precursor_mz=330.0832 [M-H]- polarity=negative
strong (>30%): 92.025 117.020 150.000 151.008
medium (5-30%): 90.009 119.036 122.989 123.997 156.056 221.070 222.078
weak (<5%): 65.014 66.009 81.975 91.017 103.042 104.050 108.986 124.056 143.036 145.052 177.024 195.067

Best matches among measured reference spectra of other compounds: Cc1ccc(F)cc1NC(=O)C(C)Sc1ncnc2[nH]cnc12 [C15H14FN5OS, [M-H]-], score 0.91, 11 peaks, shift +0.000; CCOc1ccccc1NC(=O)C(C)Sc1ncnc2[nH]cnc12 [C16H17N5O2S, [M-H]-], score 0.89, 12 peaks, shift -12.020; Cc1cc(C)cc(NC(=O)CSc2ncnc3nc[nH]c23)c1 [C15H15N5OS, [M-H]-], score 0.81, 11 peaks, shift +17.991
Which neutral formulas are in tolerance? C16H20Cl2FNO (-0.4 ppm), C15H14FN5OS (+0.5 ppm), C20H11F2N3 (-4.9 ppm), C15H11F2N5O2 (+7.2 ppm), C17H12F3N3O (-8.4 ppm); 64 CHNOPSFCl formulas within 10 ppm
Neutral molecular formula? C15H14FN5OS
What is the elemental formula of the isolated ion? C15H13FN5OS-
Assigned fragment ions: 151.008 C5H3N4S-; 119.036 C5H3N4-; 117.020 C5HN4-
Propose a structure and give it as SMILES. Cc1ccc(NC(=O)C(C)Sc2ncnc3[nH]cnc23)c(F)c1
Instrument: Bruker timsTOF Pro 2
Energy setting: 60 eV
Collision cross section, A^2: 176.4
